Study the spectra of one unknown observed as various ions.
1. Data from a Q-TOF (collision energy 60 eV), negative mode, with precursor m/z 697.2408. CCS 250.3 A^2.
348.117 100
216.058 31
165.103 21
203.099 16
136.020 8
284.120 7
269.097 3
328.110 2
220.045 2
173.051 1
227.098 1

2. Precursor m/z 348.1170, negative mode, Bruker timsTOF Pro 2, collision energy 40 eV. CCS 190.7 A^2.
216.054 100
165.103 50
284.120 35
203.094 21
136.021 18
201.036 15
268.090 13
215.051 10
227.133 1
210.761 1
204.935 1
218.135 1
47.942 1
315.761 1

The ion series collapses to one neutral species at 349.1240 from 697.2408 as [2M-H]-; 349.1243 from 348.1170 as [M-H]-.
Suggest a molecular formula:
C17H17F2N3O3
Assigned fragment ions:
from the [2M-H]- precursor, 348.117 C17H16F2N3O3-; 216.058 C11H7FN3O-
Propose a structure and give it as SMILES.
Cn1cc(C(=O)N2CCC(C(=O)O)CC2)c(-c2ccc(F)cc2F)n1
